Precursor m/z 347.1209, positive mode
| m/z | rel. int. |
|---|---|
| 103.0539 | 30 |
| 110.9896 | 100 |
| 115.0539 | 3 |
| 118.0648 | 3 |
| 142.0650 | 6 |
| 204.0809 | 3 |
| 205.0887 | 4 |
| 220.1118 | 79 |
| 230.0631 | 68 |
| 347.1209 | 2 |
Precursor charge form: [M+H]+. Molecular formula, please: C21H18N2OS. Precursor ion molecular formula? C21H19N2OS+. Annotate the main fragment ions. 230.0631 C13H12NOS+, 220.1118 C16H14N+, 205.0887 C15H11N+, 204.0809 C15H10N+, 142.0650 C10H8N+, 110.9896 C5H3OS+, 103.0539 C8H7+. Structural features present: amide, benzene ring, indole, thiophene. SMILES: O=C(NCC(c1ccccc1)c1c[nH]c2ccccc12)c1cccs1. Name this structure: N-[2-(1H-indol-3-yl)-2-phenylethyl]thiophene-2-carboxamide. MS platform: Orbitrap ID-X. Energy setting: merged NCE 15/20/60.
